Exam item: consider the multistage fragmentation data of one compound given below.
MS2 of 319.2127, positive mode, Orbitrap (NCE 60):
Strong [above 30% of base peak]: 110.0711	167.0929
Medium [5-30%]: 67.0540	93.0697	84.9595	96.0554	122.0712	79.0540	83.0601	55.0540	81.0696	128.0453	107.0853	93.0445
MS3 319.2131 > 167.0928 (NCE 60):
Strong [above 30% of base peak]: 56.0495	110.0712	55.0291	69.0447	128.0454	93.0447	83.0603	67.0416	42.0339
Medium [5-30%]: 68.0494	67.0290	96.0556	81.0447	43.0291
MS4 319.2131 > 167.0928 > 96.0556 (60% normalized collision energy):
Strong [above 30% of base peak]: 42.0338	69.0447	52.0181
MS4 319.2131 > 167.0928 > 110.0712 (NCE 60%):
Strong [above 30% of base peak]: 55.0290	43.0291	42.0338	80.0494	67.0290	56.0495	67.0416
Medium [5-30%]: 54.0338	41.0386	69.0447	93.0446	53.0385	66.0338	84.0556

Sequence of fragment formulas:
C17H27N4O2+ -(C10H16O)-> C7H11N4O+ -(C3H5NO)-> C4H6N3+
C17H27N4O2+ -(C10H16O)-> C7H11N4O+ -(C2H3NO)-> C5H8N3+
{"adduct": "[M+H]+", "formula": "C17H26N4O2", "smiles": "CN1CCn2nc(NC(=O)CCC3CCCCCC3)cc2C1=O"}
